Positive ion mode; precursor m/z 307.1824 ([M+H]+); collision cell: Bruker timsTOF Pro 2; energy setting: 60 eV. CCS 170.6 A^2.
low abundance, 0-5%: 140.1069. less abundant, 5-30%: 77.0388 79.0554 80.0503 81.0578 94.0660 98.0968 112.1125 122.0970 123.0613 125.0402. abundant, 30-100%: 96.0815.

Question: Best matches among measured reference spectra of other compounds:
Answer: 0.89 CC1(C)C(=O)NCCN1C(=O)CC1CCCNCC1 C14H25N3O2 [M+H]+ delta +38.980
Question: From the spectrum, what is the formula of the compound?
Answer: C17H23FN2O2
Question: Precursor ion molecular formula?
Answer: C17H24FN2O2+
Question: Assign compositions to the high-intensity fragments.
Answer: 125.0402 C7H6FO+, 123.0613 C8H8F+, 122.0970 C8H12N+, 112.1125 C7H14N+, 98.0968 C6H12N+, 96.0815 C6H10N+, 81.0578 C5H7N+, 77.0388 C6H5+
Question: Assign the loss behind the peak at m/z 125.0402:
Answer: C10H18N2O
Question: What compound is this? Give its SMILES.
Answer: O=C(CC1CCCNCC1)N1CCOc2cc(F)ccc2C1
Question: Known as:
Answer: 2-(azepan-4-yl)-1-(8-fluoro-2,3,4,5-tetrahydro-1,4-benzoxazepin-4-yl)ethan-1-one
